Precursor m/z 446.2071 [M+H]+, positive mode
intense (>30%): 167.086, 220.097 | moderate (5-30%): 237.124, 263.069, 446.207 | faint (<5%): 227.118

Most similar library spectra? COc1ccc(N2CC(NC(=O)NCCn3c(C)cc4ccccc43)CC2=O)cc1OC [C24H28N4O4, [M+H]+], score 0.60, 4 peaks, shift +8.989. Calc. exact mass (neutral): 445.2002. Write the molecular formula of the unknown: C26H27N3O4. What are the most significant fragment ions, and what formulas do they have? 237.124 C12H17N2O3+, 227.118 C14H15N2O+, 220.097 C12H14NO3+, 167.086 C13H11+. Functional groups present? lactam; methoxy; urea; benzene ring. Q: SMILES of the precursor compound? COc1ccc(N2CC(NC(=O)NC(c3ccccc3)c3ccccc3)CC2=O)cc1OC. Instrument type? Orbitrap ID-X. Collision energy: NCE 20.
